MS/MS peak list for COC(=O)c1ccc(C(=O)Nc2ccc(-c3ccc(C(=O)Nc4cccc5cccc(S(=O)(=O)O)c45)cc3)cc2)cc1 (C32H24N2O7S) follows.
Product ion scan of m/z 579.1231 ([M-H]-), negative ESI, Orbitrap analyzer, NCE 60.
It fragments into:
79.957 100
80.965 75
121.029 16
142.066 13
167.073 13
168.045 25
184.040 67
221.015 30
222.022 16
272.107 13
336.126 9
416.083 12
